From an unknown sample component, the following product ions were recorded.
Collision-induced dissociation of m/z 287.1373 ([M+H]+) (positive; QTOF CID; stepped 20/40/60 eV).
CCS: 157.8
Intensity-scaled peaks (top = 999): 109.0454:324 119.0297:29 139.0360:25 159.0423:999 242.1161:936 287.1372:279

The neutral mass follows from [M+H]+ as 287.1373 - 1.0073 = 286.1300 Da.
10 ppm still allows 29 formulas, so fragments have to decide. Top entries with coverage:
C14H17F3N2O +2.5 ppm, 100%
C12H14N8O +3.4 ppm, 85%
C11H18N4O5 +8.1 ppm, 85%
Since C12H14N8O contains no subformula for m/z 119.0297, and C14H17F3N2O yields C8H4F+, the latter is preferred.
Fragment-based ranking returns C14H17F3N2O; error = +2.5 ppm, RDBE = 6.
Diagnostic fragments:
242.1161 C13H15F3N+, loss of formamide (or NH3 + CO) (CH3NO)
159.0423 C8H6F3+, loss of C6H12N2O
The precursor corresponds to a C14H17F3N2O species with structure NC(=O)C1CCCCN1Cc1ccccc1C(F)(F)F.
